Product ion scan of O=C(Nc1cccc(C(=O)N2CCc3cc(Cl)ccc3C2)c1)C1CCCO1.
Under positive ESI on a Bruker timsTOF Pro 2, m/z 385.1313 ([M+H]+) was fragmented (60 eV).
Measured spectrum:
+++ (above 30% of base peak): [190.087	176.027	120.045	115.055	92.050]
++ (5-30%): [218.082	194.037	172.077	159.069	151.032	146.025	144.081	143.073	141.058	140.051	134.060	118.029	116.063	90.034	71.050]
Ion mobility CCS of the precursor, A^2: 198.7
